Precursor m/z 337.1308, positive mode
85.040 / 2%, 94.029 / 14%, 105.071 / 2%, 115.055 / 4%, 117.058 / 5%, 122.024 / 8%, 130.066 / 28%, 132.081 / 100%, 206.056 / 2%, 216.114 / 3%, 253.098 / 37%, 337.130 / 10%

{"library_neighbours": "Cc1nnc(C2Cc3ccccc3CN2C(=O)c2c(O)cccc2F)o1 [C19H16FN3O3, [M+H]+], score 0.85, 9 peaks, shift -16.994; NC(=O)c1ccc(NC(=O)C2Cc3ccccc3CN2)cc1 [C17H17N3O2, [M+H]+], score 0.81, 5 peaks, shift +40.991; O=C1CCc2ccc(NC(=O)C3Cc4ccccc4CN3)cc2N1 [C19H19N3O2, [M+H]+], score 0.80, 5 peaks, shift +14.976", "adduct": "[M+H]+", "candidate_formulas": "C9H21N8O2PS (-3.1 ppm), C18H16N4O3 (+3.8 ppm), C11H23ClF2N2O5 (-8.4 ppm); 65 CHNOPSFCl formulas within 10 ppm", "formula": "C18H16N4O3", "rdbe": "13", "smiles": "Cc1nnc(C2Cc3ccccc3CN2C(=O)c2ncccc2O)o1", "name": "2-[3-(5-methyl-1,3,4-oxadiazol-2-yl)-1,2,3,4-tetrahydroisoquinoline-2-carbonyl]pyridin-3-ol", "instrument": "Bruker timsTOF Pro 2", "collision_energy": "20/40/60 eV combined", "ccs": "174.9"}
